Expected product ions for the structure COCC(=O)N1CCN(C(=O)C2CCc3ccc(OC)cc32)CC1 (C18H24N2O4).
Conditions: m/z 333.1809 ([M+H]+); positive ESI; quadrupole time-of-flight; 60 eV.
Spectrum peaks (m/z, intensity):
Strong [30-100%]: 91.0547 115.0546 117.0702 147.0809
Medium [5-30%]: 103.0549 104.0622 107.0495 116.0619 119.0859 128.0626 131.0493 132.0571
Weak [0-5%]: 77.0389 79.0537 99.0917 119.0493 127.0551 129.0699 145.0663 146.0721
